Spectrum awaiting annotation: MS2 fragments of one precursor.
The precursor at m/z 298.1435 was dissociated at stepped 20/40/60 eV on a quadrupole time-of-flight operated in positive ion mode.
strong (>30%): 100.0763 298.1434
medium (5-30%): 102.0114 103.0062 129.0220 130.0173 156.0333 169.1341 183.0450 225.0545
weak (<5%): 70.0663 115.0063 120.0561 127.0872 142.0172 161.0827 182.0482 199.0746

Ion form [M+H]+; neutral M computed as 298.1435 - 1.0073 = 297.1362.
Taking C13H20ClN5O from the 28 candidates at 10 ppm (+2.0 ppm error, RDBE 6).
Annotated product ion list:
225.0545 C9H10ClN4O+, loss of C4H11N
183.0450 C7H8ClN4+, loss of C6H13NO
169.1341 C9H17N2O+, loss of C4H4ClN3
156.0333 C6H7ClN3+, loss of C7H14N2O
130.0173 C4H5ClN3+, loss of C9H16N2O
127.0872 C6H11N2O+, loss of C7H10ClN3
100.0763 C5H10NO+, loss of C8H11ClN4
Note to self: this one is CC(C)N(C)C(=O)N1CCN(c2ncncc2Cl)CC1, C13H20ClN5O.
